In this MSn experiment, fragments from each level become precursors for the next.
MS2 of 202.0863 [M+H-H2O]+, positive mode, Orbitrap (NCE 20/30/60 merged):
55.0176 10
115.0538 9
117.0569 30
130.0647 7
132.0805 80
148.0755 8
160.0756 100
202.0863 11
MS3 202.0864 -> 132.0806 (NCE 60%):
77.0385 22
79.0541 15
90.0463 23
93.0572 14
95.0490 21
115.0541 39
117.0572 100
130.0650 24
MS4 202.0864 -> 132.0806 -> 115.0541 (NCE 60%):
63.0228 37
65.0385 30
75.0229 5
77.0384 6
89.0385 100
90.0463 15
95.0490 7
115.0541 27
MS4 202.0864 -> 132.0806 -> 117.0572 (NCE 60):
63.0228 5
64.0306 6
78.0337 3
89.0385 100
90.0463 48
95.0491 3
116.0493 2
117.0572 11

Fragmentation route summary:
C12H12NO2+ -(C3H2O2)-> C9H10N+ -(H3N)-> C9H7+
C12H12NO2+ -(C3H2O2)-> C9H10N+ -(CH3)-> C8H7N+
Deduce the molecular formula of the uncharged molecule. C12H13NO3. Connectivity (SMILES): O=C(O)CCN1C(=O)CCc2ccccc21.
